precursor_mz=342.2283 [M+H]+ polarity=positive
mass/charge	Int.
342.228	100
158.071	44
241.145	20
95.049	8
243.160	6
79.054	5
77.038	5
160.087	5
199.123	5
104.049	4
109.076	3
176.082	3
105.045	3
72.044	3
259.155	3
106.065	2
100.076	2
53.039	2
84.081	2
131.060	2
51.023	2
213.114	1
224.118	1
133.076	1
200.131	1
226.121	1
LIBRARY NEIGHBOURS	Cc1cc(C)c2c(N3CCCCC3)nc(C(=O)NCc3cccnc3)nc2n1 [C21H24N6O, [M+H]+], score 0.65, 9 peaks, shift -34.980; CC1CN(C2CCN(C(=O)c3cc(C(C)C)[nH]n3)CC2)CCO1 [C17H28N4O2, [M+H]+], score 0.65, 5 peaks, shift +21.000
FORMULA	C19H27N5O
PRECURSOR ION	C19H28N5O+
NAME	N,N-DIETHYL-5,7-DIMETHYL-4-(PIPERIDIN-1-YL)PYRIDO[2,3-D]PYRIMIDINE-2-CARBOXAMIDE
SMILES	C1CCCN(c2nc(C(=O)N(CC)CC)nc3nc(C)cc(C)c23)C1
INSTRUMENT	Orbitrap ID-X, MSn scans merged into one pseudo-MS2
COLLISION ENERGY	NCE 20/40/60 merged
